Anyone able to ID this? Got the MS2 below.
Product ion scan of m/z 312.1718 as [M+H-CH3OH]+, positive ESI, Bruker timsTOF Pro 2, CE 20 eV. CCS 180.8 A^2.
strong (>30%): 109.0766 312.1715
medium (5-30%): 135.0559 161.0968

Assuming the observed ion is [M+H-CH3OH]+, M is 312.1718 + 31.0189 = 343.1907 Da.
39 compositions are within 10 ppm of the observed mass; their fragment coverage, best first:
C16H26FN3O4 0.0 ppm, 100%
C12H25N9OS +1.3 ppm, 100%
C19H25N3O3 +3.3 ppm, 100%
Coverage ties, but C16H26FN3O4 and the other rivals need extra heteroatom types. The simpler C19H25N3O3 is right (+3.3 ppm; RDBE 9).
What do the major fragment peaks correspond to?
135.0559 C7H7N2O+, loss of C11H15NO
109.0766 C6H9N2+, loss of C12H13NO2
The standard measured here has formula C19H25N3O3 and structure CN(Cc1cccc(OC)c1)C(=O)NCc1ccc(OCCC)nc1.
